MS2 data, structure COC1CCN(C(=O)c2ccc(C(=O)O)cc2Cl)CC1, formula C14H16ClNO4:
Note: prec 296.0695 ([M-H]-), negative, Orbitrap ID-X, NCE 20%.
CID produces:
mz	height (%)	annotation
80.0501	3	C5H6N-
121.0291	13	C7H5O2-
184.0766	4	C12H10NO-
192.0581	3	C11H11ClN-
202.0426	3	C12H9ClN-
214.0869	3	C13H12NO2-
216.1025	34	C13H14NO2-
220.0530	14	C12H11ClNO-
250.0635	3	C13H13ClNO2-
252.0792	18	C13H15ClNO2-
296.0692	100	C14H15ClNO4-
